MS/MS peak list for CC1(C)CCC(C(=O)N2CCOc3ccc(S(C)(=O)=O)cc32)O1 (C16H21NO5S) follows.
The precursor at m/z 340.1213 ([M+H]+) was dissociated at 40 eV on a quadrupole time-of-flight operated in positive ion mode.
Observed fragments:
strong (>30%): 81.0703 [C6H9+] 135.0691 [C8H9NO+]
medium (5-30%): 79.0544 [C6H7+] 99.0810 [C6H11O+] 109.0657 [C7H9O+] 133.0540 175.0643 [C10H9NO2+] 198.0227 [C8H8NO3S+] 212.0374 [C9H10NO3S+]
weak (<5%): 134.0615 [C8H8NO+] 159.0699 187.0639 214.0535 [C9H12NO3S+] 242.1187 [C15H16NO2+]
CCS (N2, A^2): 179.0
